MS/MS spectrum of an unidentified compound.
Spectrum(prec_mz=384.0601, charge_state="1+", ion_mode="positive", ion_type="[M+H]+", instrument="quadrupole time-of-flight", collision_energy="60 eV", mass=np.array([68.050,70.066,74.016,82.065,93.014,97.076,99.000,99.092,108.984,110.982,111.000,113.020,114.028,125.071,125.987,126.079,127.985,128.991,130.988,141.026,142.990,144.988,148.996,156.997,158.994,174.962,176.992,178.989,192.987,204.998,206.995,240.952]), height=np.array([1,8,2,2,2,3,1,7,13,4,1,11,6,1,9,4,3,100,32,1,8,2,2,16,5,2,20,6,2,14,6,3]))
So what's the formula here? C13H16ClF2N3O4S. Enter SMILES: NC(=O)N1CCCN(S(=O)(=O)c2ccc(OC(F)F)c(Cl)c2)CC1.
